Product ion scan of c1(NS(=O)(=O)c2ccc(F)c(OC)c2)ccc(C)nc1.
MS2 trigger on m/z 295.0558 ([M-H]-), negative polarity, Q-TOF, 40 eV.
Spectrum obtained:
intense (> 30 %)	107.062; 174.987; 215.063
moderate (5–30 %)	106.054; 110.017; 111.025; 167.062; 195.056; 279.025; 280.033
faint (≤ 5 %)	105.045; 126.011; 188.076; 189.059; 200.051; 295.056
